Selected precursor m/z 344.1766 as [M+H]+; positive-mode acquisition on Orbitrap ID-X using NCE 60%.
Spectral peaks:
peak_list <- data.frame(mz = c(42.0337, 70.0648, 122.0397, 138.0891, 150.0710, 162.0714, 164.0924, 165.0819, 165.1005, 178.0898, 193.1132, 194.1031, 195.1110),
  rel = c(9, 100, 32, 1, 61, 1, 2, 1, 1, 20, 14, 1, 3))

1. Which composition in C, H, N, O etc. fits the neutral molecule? C19H22FN3O2
2. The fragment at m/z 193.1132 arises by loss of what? C8H9NO2
3. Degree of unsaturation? 10
4. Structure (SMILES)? Cc1ccc(O)c(NC(=O)CN2CCN(c3ccc(F)cc3)CC2)c1
